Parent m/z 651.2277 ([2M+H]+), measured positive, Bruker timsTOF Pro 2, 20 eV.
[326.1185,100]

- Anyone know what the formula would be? C14H19N3O4S
